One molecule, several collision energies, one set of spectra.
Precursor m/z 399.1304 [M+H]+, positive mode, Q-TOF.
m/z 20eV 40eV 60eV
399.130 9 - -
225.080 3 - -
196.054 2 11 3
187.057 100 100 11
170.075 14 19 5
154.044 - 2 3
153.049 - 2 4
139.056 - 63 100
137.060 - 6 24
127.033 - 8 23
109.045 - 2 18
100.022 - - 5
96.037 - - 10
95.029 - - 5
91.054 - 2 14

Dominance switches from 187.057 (C9H9F2O2+) to 139.056 (C8H8FO+) across the collision energy range.
Which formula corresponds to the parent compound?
C17H20F2N4O3S
Write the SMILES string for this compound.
COc1ccc(CNC(=O)N2CCN(c3nccs3)CC2)c(OC(F)F)c1
What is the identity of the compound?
N-{[2-(difluoromethoxy)-4-methoxyphenyl]methyl}-4-(1,3-thiazol-2-yl)piperazine-1-carboxamide
